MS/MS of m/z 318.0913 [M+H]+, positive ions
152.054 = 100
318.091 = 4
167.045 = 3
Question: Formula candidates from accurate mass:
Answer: C15H15N3O3S (+1.9 ppm), C13H12FN7S (-5.9 ppm), C13H14F3N3OS (+9.6 ppm); 59 CHNOPSFCl formulas within 10 ppm
Question: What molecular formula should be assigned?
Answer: C15H15N3O3S
Question: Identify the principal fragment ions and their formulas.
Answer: 167.045 C7H7N2O3+, 152.054 C8H10NS+
Question: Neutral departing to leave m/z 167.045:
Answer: C8H9NS
Question: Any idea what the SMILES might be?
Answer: O=C(O)c1cccc(C(=O)NC2(c3nccs3)CCCC2)n1
Question: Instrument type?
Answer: Bruker timsTOF Pro 2
Question: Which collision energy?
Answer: 20 eV
